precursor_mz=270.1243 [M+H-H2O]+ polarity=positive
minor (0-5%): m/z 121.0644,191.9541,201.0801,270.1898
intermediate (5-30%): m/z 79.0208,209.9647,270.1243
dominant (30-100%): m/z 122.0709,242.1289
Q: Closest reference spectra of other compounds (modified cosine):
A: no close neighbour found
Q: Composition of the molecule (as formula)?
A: C15H17N3O3
Q: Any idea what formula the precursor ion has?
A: C15H16N3O2+
Q: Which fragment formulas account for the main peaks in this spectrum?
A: 242.1289 C14H16N3O+, 122.0709 C6H8N3+, 121.0644 C8H9O+
Q: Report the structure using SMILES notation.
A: COc1cccc(C(O)C(=O)N2CCc3cn[nH]c3C2)c1
Q: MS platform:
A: Orbitrap ID-X
Q: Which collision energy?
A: 15% (normalized)
